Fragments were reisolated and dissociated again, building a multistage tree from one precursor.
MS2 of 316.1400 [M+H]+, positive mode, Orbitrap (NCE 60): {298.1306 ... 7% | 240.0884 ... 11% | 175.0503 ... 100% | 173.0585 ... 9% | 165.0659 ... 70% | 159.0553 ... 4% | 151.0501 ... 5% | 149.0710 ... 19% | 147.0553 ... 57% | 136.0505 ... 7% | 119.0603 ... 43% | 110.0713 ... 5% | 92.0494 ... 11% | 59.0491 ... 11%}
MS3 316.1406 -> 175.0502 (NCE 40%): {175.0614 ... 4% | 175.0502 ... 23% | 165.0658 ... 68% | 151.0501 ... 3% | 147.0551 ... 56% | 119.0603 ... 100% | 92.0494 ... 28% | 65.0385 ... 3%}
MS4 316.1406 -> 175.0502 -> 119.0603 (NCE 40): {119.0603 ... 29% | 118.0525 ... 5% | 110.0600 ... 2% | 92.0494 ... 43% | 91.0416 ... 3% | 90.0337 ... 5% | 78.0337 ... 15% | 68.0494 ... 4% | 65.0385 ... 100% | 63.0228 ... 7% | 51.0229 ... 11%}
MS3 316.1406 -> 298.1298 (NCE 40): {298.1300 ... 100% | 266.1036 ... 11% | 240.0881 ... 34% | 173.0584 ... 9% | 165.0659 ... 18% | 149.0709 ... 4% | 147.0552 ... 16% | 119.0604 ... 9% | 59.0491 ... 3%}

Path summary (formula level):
C15H18N5O3+ -(C6H11N3O)-> C9H7N2O2+ -(C2O2)-> C7H7N2+
C15H18N5O3+ -(H2O)-> C15H16N5O2+
{"formula": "C15H17N5O3", "smiles": "COCCn1ccc(NC(=O)c2ccc3c(c2)[nH]c(=O)n3C)n1"}
